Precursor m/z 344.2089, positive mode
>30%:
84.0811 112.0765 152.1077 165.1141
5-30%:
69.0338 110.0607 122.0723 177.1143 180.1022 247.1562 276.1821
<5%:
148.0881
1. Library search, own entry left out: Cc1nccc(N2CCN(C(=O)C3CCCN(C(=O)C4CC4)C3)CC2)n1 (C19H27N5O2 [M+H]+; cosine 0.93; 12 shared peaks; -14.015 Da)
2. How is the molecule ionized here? [M+H]+
3. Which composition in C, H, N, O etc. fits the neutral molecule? C18H25N5O2
4. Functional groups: amide, piperidine, piperazine, pyrimidine
5. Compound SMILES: O=C(C1CCCN(C(=O)C2CC2)C1)N1CCN(c2ncccn2)CC1
6. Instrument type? Bruker timsTOF Pro 2
7. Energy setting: 40 eV
8. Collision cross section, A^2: 183.9
